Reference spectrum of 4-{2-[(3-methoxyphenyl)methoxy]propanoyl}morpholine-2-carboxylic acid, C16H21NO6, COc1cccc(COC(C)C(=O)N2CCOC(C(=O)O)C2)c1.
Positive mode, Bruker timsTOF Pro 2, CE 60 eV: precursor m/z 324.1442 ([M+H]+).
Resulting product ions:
91.0545 100
121.0652 77
77.0391 32
78.0466 21
106.0405 9
